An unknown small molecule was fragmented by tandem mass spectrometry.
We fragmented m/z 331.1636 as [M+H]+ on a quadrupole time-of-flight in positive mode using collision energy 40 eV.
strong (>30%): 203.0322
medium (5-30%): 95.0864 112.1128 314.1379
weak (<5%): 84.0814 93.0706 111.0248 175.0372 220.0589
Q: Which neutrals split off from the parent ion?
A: H3N (ammonia) to 314.1379
Q: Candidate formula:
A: C16H21F3N2O2
Q: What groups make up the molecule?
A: amide; primary amine; benzene ring; piperidine; trifluoromethyl
Q: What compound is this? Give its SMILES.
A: CC(N)C1CCCCN1C(=O)c1ccc(OCC(F)(F)F)cc1
